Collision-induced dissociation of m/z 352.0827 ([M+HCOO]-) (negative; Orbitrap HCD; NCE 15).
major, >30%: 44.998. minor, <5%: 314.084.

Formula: C11H10F5N5
Smiles: FC1(F)CCN(c2ccc3nnc(C(F)(F)F)n3n2)CC1
